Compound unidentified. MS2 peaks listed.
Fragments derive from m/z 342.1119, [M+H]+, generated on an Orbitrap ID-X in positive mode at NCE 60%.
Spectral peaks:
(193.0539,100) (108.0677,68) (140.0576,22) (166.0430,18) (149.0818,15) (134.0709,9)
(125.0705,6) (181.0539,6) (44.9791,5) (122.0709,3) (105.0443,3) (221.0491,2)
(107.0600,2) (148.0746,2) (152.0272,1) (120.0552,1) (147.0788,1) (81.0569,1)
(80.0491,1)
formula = C15H15N7OS
smiles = Cc1cc(C)n2nc(SCC(=O)NN=Cc3cccnc3)nc2n1
